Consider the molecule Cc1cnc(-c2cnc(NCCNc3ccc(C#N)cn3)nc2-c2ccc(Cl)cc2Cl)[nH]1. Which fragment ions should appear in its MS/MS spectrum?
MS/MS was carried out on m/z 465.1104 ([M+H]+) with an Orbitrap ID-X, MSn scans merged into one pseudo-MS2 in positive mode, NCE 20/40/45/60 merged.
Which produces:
465.1106 10
310.0861 13
284.0703 16
146.0713 100
121.0397 24
119.0604 21
103.0291 17
76.0182 12
